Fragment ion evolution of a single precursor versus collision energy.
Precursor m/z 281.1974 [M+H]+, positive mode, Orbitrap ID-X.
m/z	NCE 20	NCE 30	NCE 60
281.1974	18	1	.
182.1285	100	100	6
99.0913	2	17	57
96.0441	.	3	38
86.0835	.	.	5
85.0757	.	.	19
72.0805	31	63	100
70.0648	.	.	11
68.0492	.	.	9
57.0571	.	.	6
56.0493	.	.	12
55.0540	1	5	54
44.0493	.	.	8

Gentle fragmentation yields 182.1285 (C9H16N3O+) as the main ion, while stronger fragmentation makes 72.0805 (C4H10N+) the main ion.
Which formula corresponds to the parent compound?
C14H24N4O2
Predicted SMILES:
Cc1cc(CN2CCN(C(=O)C(N)C(C)C)CC2)on1
